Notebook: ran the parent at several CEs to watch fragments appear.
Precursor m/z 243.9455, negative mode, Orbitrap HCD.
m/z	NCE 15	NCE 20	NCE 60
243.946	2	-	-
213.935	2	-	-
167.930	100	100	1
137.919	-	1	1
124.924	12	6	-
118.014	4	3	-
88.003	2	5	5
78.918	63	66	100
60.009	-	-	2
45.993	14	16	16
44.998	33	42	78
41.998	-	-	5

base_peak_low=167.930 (C2H3BrNO3-); base_peak_high=78.918 (Br-)
Question: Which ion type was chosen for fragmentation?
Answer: [M+HCOO]-
Question: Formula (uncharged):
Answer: C3H6BrNO4
Question: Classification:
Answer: Organic nitro compounds
Question: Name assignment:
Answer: bronopol
Question: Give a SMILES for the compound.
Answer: O=[N+]([O-])C(Br)(CO)CO
